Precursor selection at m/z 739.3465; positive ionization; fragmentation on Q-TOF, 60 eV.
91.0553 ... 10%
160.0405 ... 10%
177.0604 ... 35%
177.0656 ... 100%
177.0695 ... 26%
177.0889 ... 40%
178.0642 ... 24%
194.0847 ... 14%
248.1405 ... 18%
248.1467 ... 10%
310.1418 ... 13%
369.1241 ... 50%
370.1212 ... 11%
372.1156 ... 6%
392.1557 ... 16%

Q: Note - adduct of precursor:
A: [2M+H]+
Q: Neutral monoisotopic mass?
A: 369.1689
Q: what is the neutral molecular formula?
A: C20H23N3O4
Q: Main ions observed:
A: 248.1405 C13H18N3O2+, 177.0656 C9H9N2O2+, 160.0405 C9H6NO2+, 91.0553 C7H7+
Q: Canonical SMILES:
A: CC(C)(CNC(=O)c1ccc(CNC(N)=O)cc1)c1ccc2c(c1)OCO2
